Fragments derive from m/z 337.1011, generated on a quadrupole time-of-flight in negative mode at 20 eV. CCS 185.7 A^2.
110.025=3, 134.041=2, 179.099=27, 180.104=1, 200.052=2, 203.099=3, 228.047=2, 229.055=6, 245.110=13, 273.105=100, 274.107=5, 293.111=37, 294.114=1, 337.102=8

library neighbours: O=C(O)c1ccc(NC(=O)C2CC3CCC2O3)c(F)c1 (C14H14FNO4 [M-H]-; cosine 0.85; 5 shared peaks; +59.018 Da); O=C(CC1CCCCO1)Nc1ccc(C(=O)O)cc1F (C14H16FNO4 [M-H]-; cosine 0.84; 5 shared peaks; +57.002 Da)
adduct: [M-H]-
candidate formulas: C16H16F2N2O4 (+1.7 ppm), C27H14 (-3.5 ppm), C16H19ClF4O (+6.9 ppm); 80 CHNOPSFCl formulas within 10 ppm
formula: C16H16F2N2O4
neutral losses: CO2 (carbon dioxide) to 293.111
name: 5-{[2-(2,6-difluorophenyl)-2-(dimethylamino)ethyl]carbamoyl}furan-3-carboxylic acid
smiles: CN(C)C(CNC(=O)c1cc(C(=O)O)co1)c1c(F)cccc1F
